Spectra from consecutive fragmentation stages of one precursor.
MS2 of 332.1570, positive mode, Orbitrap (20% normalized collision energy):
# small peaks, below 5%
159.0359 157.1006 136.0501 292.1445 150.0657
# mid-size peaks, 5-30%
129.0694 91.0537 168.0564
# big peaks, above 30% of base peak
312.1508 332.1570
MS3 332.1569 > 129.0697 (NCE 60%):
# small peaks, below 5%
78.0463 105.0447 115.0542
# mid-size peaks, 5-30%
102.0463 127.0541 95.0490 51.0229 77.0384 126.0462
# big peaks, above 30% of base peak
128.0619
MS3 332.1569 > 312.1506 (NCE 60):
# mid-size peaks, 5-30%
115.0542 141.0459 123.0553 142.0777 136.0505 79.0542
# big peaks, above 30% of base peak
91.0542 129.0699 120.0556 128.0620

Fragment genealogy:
C18H20F2N3O+ -(C8H11F2N3O)-> C10H9+
C18H20F2N3O+ -(FH)-> C18H19FN3O+
What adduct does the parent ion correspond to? [M+H]+
What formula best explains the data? C18H19F2N3O
Give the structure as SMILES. Cn1cc(C(=O)N2CC3(CC(c4ccccc4)C3)C2)c(C(F)F)n1
